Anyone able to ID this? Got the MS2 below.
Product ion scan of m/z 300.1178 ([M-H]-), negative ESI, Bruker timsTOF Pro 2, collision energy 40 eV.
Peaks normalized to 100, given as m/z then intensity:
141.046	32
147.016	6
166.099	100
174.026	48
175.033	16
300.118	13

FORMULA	C16H19N3OS
SMILES	CN1CCC(C(=O)Nc2ncc(-c3ccccc3)s2)CC1
NAME	1-methyl-N-(5-phenyl-1,3-thiazol-2-yl)piperidine-4-carboxamide
